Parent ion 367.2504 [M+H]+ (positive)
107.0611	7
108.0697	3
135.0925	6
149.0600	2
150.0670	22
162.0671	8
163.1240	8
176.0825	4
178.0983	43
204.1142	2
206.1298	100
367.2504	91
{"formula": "C22H30N4O", "fragments": "206.1298 C11H16N3O+, 178.0983 C9H12N3O+, 176.0825 C9H10N3O+, 163.1240 C10H15N2+, 162.0671 C8H8N3O+, 150.0670 C7H8N3O+, 135.0925 C8H11N2+, 107.0611 C6H7N2+", "smiles": "CCN(CC)c1ccc(CNC(=O)N2CCCC2Cc2ccccc2)cn1", "instrument": "Bruker timsTOF Pro 2", "collision_energy": "20/40/60 eV combined", "ccs": "190.5"}
